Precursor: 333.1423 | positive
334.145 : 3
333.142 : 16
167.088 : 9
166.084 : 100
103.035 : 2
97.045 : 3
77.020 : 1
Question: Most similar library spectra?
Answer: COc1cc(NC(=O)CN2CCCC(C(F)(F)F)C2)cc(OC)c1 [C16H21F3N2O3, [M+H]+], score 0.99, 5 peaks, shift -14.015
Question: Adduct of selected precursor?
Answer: [M+H]+
Question: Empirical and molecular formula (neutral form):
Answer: C15H19F3N2O3
Question: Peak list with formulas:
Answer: 166.084 C7H11F3N+
Question: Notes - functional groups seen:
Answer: amide, phenol, methoxy, tertiary amine, benzene ring, piperidine, trifluoromethyl
Question: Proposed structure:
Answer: COc1ccc(O)c(NC(=O)CN2CCC(C(F)(F)F)CC2)c1
Question: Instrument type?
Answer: Bruker timsTOF Pro 2
Question: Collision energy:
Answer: stepped 20/40/60 eV
Question: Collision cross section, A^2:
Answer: 176.7
